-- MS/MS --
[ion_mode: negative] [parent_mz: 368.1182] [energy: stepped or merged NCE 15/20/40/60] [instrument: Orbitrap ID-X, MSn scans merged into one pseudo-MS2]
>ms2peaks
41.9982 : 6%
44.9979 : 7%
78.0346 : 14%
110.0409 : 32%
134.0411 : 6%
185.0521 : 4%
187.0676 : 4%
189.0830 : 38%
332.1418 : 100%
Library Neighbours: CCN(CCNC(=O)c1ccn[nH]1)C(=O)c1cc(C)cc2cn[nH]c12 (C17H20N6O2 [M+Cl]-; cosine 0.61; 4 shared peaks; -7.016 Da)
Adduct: [M+Cl]-
Formula: C17H20FN3O3
Fragments: 332.1418 C17H19FN3O3-, 189.0830 C11H10FN2-, 187.0676 C11H8FN2-, 185.0521 C11H6FN2-, 78.0346 C5H4N-, 44.9979 CHO2-, 41.9982 CNO-
Smiles: CCc1c(C(=O)NCC(C)CC(=O)O)cnn1-c1ccc(F)cc1
